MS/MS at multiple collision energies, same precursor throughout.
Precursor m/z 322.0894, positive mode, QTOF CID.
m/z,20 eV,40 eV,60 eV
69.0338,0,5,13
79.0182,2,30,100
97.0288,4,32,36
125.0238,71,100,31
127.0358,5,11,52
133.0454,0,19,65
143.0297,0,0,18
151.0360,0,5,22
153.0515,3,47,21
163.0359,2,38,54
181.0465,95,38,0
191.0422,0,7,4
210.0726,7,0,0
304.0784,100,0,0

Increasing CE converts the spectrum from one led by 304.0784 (C16H12F2NO3+) to one led by 79.0182 (C5H3O+).
Q: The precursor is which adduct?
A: [M+H]+
Q: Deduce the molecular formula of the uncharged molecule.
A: C16H13F2NO4
Q: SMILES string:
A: O=C(O)c1ccc(CNC(=O)C2CC2c2ccc(F)c(F)c2)o1
